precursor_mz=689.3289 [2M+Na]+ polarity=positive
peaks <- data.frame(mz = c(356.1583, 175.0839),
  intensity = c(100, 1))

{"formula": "C17H23N3O4", "smiles": "COc1cc(OC)cc(C(=O)N2CCCC(N3CCNC3=O)C2)c1", "instrument": "Bruker timsTOF Pro 2", "collision_energy": "60 eV", "ccs": "257.1"}
